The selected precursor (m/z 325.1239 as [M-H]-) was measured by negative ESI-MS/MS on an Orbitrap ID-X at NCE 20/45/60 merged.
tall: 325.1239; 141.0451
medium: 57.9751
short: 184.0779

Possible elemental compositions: C12H23FN2O5S (0.0 ppm), C8H19F5N6S (-0.1 ppm), C16H18N6S (-0.6 ppm), C13H16F2N6O2 (+2.7 ppm), C13H24F2N2OS2 (+4.2 ppm); 29 CHNOPSFCl formulas within 5 ppm
What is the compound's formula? C16H18N6S
Translate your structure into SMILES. CCN(CC)Cc1nnc2sc(-c3c[nH]c4ccccc34)nn12
